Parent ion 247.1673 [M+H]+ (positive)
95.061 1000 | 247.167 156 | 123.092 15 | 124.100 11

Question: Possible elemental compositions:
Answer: C14H21F3 (+2.0 ppm), C12H18N6 (+3.0 ppm), C11H23ClN4 (-4.5 ppm), C11H22N2O4 (+8.4 ppm); 6 CHNOPSFCl formulas within 10 ppm
Question: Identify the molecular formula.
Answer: C12H18N6
Question: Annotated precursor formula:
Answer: C12H19N6+
Question: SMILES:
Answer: Cn1cc(Cn2cc(CN3CCCC3)nn2)cn1
Question: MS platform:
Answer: Bruker timsTOF Pro 2
Question: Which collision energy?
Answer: 20 eV
Question: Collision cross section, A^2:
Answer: 163.7
